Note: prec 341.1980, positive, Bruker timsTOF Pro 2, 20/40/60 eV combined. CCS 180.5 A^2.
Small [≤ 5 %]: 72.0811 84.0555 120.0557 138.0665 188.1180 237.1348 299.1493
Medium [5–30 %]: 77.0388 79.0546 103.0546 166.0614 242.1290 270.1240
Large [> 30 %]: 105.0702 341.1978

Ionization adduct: [M+H]+
Which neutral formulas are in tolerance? C19H24N4O2 (+2.3 ppm), C18H29ClN2O2 (-3.0 ppm), C14H25ClN8 (+4.9 ppm), C9H28N10S2 (-9.6 ppm); 37 CHNOPSFCl formulas within 10 ppm
Molecular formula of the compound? C19H24N4O2
Fragment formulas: 270.1240 C15H16N3O2+, 242.1290 C14H16N3O+, 166.0614 C7H8N3O2+, 105.0702 C8H9+, 103.0546 C8H7+, 79.0546 C6H7+, 77.0388 C6H5+, 72.0811 C4H10N+
Which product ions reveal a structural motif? 77.0388 = phenyl
Structural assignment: N1(C(C)C)CC(C(=O)Nc2ccnn2CCc2ccccc2)CC1=O
